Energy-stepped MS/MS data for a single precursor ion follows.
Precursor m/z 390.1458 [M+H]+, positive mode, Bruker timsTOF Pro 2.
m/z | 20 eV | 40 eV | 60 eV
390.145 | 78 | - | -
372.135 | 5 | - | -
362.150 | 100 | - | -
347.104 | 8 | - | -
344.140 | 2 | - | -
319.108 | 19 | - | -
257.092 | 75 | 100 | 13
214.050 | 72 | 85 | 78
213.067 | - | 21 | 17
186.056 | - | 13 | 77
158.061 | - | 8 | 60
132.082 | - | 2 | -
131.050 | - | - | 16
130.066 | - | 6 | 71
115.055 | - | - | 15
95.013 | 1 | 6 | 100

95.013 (C5H3O2+) becomes the base peak at high energy, while 362.150 (C21H20N3O3+) holds that role at low energy.
Best-fit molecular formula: C22H19N3O4. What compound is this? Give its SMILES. O=C(Nc1cccc(C(=O)N2CCNC(=O)C2c2ccccc2)c1)c1ccco1.
